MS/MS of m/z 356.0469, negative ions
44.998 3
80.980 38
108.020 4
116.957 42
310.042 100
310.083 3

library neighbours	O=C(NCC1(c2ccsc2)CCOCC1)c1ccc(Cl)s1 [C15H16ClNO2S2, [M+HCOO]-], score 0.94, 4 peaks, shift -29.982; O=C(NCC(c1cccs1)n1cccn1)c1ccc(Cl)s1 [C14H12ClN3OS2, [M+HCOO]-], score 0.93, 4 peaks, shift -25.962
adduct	[M+HCOO]-
formula	C13H14ClN3O2S
fragments	310.042 C13H13ClN3O2S-, 116.957 C4H2ClS-, 108.020 C4H2N3O-, 80.980 C4HS-
neutral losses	CH2O2 (formic acid from the adduct) to 310.042
name	5-chloro-N-{1-[(oxolan-2-yl)methyl]-1H-pyrazol-4-yl}thiophene-2-carboxamide
smiles	C1COC(Cn2cc(NC(=O)c3ccc(Cl)s3)cn2)C1
instrument	Orbitrap ID-X
collision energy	stepped or merged NCE 15/20/60
